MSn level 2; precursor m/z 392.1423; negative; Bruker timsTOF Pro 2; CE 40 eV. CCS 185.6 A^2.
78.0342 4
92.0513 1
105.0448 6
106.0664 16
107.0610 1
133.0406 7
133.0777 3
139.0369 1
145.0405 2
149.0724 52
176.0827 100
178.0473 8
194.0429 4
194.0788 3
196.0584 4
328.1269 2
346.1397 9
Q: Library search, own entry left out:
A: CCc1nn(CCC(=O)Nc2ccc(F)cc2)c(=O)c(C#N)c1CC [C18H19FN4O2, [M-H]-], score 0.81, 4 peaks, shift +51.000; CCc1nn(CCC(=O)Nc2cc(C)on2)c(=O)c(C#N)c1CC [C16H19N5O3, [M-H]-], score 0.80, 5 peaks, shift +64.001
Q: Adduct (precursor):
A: [M+HCOO]-
Q: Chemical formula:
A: C18H19F2N3O2
Q: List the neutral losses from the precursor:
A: CH2O2 (formic acid from the adduct) to 346.1397
Q: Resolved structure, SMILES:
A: c1ccncc1CNC(=O)CN1CC(O)CC1c1ccc(F)c(F)c1
